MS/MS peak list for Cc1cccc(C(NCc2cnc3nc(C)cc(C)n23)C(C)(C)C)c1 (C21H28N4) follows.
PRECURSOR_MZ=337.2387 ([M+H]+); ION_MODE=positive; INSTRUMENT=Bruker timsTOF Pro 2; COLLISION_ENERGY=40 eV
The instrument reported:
- high (30-100%): 148.0872 [C8H10N3+]
- mid (5-30%): 160.0875 [C9H10N3+]
- low (0-5%): 105.0701 [C8H9+], 161.0948 [C9H11N3+], 119.0857 [C9H11+]
Ion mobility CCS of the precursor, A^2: 177.6
